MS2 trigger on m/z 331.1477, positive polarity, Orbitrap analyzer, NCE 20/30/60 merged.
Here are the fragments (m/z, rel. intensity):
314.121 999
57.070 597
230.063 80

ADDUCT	[M+H]+
CANDIDATE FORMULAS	C18H22N2O2S (+0.7 ppm), C18H19F5 (-0.8 ppm), C15H23FN2O3S (-2.8 ppm), C15H20F6O (-4.3 ppm), C13H22F4N2OS (+4.6 ppm); 30 CHNOPSFCl formulas within 5 ppm
FORMULA	C18H22N2O2S
FRAGMENTS	314.121 C18H20NO2S+; 230.063 C13H12NOS+; 57.070 C4H9+
NEUTRAL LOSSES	H3N (ammonia) to 314.121
DIAGNOSTIC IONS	57.070 = butyl cation
SMILES	Cc1c(Cc2ccccc2)sc(NC(=O)C(C)(C)C)c1C(N)=O
